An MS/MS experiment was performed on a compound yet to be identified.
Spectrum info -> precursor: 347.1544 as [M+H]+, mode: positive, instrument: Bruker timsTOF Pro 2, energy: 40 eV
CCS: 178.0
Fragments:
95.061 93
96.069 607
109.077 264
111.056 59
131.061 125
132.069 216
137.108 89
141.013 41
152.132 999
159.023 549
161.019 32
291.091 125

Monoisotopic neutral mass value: 346.1463. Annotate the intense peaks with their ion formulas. 152.132 C9H16N2+; 109.077 C6H9N2+; 96.069 C5H8N2+. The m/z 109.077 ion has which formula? C6H9N2+. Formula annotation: C17H22N4O2S. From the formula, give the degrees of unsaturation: 9. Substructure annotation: aniline nitrogen, nitrile, sulfonamide, benzene ring, pyrazole. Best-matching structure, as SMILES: Cc1nn(CC(C)C)c(C)c1S(=O)(=O)N(C)c1cccc(C#N)c1.
